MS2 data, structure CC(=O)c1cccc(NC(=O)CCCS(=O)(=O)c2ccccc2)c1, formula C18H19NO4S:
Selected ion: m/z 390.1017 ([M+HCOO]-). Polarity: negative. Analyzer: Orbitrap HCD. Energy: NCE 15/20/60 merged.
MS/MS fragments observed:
abundant [over 30%]: 141.0010 / 344.0961. less abundant [5 to 30%]: 63.9619 / 93.0339.
